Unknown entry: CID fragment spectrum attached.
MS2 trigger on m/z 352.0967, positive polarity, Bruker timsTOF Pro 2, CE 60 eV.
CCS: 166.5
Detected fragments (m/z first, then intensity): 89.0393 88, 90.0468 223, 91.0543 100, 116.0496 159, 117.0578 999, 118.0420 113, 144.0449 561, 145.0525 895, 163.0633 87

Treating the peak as [M+H]+ leaves a neutral of 352.0967 - 1.0073 = 351.0894 Da.
Formula: C15H17N3O5S, +1.5 ppm, RDBE 9 (one of 102 candidates at 10 ppm).
Product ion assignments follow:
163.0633 C9H9NO2+, loss of C6H9N2O3S
145.0525 C9H7NO+, loss of C6H11N2O4S
144.0449 C9H6NO+, loss of C6H12N2O4S
117.0578 C8H7N+, loss of C7H11N2O5S
116.0496 C8H6N+, loss of C7H12N2O5S
91.0543 C7H7+, loss of C8H11N3O5S; benzyl/tropylium
90.0468 C7H6+, loss of C8H12N3O5S
89.0393 C7H5+, loss of C8H13N3O5S
Putative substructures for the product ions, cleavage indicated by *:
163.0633 *N1CCc2cccc(C(=O)O)c21
145.0525 *C(=O)c1cccc2c1N(*)CC2
144.0449 *C(=O)c1cccc2c1N(*)CC2
117.0578 *c1cccc2c1N(*)CC2
Hence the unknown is COCCn1cc(S(=O)(=O)N2CCc3cccc(C(=O)O)c32)cn1, corresponding to C15H17N3O5S.
